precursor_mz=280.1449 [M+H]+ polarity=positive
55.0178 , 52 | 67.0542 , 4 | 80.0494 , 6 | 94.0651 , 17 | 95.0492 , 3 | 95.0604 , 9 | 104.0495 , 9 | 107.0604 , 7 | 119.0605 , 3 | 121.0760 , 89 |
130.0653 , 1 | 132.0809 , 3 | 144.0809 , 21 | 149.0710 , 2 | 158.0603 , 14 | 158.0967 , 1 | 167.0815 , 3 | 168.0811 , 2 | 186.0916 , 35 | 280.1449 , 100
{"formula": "C17H17N3O", "fragments": "186.0916 C12H12NO+; 121.0760 C7H9N2+; 55.0178 C3H3O+", "class": "Organoheterocyclic compounds > Indoles and derivatives > N-alkylindoles", "smiles": "c1ccc2c(C(=O)C3CCc4nc[nH]c4C3)cn(C)c2c1", "name": "Ramosetron", "instrument": "Orbitrap ID-X", "collision_energy": "NCE 20/45/60 merged"}
